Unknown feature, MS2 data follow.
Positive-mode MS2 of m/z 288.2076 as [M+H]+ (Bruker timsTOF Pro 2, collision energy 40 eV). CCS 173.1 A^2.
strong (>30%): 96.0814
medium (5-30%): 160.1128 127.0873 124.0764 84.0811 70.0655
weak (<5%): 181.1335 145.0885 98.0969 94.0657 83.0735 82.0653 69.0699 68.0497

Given [M+H]+, one obtains M = 288.2076 - 1.0073 = 287.2003 Da.
For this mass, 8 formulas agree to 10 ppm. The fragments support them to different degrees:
C17H25N3O +2.0 ppm, 100%
C14H26FN3O2 -2.0 ppm, 92%
C10H22FN9 +7.3 ppm, 89%
C14H29N3OS -9.8 ppm, 92%
Note: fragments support C17H25N3O best. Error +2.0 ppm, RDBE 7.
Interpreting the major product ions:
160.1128 C11H14N+, loss of C6H12N2O
127.0873 C6H11N2O+, loss of C11H15N
96.0814 C6H10N+, loss of C11H16N2O
84.0811 C5H10N+, loss of C12H16N2O; tetrahydropyridinium (piperidine type)
70.0655 C4H8N+, loss of C13H18N2O
Structural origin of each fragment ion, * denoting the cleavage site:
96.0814 *CN1CCC(*)CC1
84.0811 *C1CCN(*)CC1
Match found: C17H25N3O / C=CCNC(=O)CN1CCC(Nc2ccc(C)cc2)CC1
